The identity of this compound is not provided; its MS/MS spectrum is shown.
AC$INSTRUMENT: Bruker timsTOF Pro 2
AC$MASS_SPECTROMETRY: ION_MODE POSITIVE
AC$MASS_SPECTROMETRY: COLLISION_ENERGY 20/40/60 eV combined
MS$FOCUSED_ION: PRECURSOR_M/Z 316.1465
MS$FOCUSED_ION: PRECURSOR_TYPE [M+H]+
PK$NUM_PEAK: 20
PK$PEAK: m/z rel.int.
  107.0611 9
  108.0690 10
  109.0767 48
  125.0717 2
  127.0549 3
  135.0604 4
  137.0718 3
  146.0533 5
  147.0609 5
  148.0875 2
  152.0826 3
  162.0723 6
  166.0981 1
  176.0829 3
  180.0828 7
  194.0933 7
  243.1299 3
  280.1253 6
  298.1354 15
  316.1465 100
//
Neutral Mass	315.1383
Precursor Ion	C17H19FN3O2+
Fragments	298.1354 C17H17FN3O+, 280.1253 C17H15FN3+, 194.0933 C9H12N3O2+, 180.0828 C10H11FNO+, 162.0723 C10H9FN+, 147.0609 C10H8F+, 146.0533 C10H7F+, 135.0604 C9H8F+
Neutral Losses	H2O (water) to 298.1354, H4O2 (two waters) to 280.1253
Formula	C17H18FN3O2
Rdbe	10
Groups	amide, alcohol, benzene ring, pyrrolidine, pyrimidine, aryl fluoride
Smiles	Cc1cc(C(=O)N2CC(O)CC2c2ccc(F)cc2)nc(C)n1
